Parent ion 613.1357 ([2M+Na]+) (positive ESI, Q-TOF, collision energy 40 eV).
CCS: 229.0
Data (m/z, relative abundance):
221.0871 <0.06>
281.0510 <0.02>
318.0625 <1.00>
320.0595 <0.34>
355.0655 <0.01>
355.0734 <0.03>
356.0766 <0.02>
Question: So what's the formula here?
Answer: C13H14ClN3O3
